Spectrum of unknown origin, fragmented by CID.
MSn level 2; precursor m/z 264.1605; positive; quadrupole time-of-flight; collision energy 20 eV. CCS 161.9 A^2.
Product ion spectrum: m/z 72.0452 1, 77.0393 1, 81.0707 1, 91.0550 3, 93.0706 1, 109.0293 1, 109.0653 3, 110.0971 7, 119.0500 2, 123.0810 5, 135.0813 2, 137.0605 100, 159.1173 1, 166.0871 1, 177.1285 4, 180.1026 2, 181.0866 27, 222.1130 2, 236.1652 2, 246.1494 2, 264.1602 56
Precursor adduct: [M+H]+
Neutral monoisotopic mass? 263.1521
Formula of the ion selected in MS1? C15H22NO3+
Major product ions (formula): 181.0866 C10H13O3+, 137.0605 C8H9O2+, 110.0971 C7H12N+
Calculated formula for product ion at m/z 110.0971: C7H12N+
Name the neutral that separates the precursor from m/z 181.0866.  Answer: C5H9N
Write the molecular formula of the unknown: C15H21NO3
How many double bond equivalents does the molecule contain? 6
Substructures: amide, morpholine, furan
Output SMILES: CC(C)c1ccoc1C(=O)N1CCOC(C2CC2)C1
